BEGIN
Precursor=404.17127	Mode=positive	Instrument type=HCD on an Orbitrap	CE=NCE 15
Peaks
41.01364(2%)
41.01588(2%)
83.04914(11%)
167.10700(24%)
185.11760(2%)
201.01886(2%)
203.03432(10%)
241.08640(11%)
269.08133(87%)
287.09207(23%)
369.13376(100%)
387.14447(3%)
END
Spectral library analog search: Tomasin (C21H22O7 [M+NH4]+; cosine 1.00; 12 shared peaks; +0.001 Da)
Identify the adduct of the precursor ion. [M+NH4]+
Possible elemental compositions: C21H22O7 (+2.3 ppm), C19H24F2O4S (+2.9 ppm), C11H20F6N4O4 (-3.7 ppm); 62 CHNOPSFCl formulas within 5 ppm
Give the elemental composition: C21H22O7
Note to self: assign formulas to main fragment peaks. 369.13376 C21H21O6+, 269.08133 C16H13O4+, 167.10700 C10H15O2+
Class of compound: Coumarins and derivatives / Furanocoumarins
Putative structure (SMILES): c12ccc(=O)oc1c(OCC(O)C(C)(C)OC(=O)C(C)=CC)c1occc1c2
